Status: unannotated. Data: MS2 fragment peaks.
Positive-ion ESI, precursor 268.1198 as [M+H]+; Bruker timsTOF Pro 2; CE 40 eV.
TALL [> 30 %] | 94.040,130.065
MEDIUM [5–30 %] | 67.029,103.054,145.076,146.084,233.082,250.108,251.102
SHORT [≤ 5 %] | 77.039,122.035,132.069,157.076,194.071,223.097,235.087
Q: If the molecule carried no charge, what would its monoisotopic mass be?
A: 267.1120
Q: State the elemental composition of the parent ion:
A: C14H14N5O+
Q: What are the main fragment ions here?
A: 250.108 C14H12N5+; 233.082 C14H9N4+; 157.076 C10H9N2+; 146.084 C9H10N2+; 145.076 C9H9N2+; 132.069 C8H8N2+; 130.065 C9H8N+; 94.040 C4H4N3+
Q: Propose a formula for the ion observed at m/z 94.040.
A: C4H4N3+
Q: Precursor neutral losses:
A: H2O (water) to 250.108
Q: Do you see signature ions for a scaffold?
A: 77.039 = phenyl
Q: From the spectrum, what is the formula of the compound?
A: C14H13N5O
Q: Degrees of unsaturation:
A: 11
Q: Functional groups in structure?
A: amide; aniline nitrogen; benzene ring; indole
Q: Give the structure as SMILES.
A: Cc1cc2cc(NC(=O)c3nccnc3N)ccc2[nH]1
Q: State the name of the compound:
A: 3-amino-N-(2-methyl-1H-indol-5-yl)pyrazine-2-carboxamide
